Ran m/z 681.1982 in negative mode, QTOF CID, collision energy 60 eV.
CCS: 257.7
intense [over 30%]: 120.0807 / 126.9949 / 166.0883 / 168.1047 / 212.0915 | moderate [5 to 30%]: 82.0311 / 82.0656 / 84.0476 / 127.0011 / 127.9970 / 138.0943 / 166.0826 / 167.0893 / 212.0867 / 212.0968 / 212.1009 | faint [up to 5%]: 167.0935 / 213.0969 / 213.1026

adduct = [2M-H]-
formula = C16H20ClNO5
fragments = 212.0867 C11H15ClNO-, 168.1047 C9H14NO2-, 166.0883 C9H12NO2-, 138.0943 C8H12NO-, 84.0476 C4H6NO-, 82.0656 C5H8N-, 82.0311 C4H4NO-
groups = carboxylic acid; amide; benzene ring; aryl chloride
smiles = O=C(O)CN(C(=O)CCOc1ccc(Cl)cc1)C1CCOCC1
name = 2-[3-(4-chlorophenoxy)-N-(oxan-4-yl)propanamido]acetic acid
